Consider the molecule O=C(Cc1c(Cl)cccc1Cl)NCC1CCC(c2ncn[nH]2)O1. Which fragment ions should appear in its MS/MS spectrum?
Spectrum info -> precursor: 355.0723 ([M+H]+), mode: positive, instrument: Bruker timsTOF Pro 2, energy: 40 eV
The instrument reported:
major (over 30%) at m/z 134.072 [C7H8N3+]; 152.083; 158.977 [C7H5Cl2+].
moderate (5 to 30%) at m/z 96.056 [C4H6N3+]; 98.035 [C3H4N3O+]; 108.056 [C5H6N3+]; 122.072 [C6H8N3+]; 124.087 [C6H10N3+]; 151.099 [C7H11N4+]; 169.109 [C7H13N4O+]; 203.999 [C8H8Cl2NO+].
Collision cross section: 178.0
